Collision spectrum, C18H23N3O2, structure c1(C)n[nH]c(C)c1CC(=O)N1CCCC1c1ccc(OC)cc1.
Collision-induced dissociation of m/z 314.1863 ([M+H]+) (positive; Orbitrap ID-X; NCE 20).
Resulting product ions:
strong (>30%): 314.1865 [C18H24N3O2+]
medium (5-30%): 70.0647 [C4H8N+] 109.0756 [C6H9N2+] 137.0706 [C7H9N2O+] 161.0958 [C11H13O+]
weak (<5%): 178.1225 [C11H16NO+]
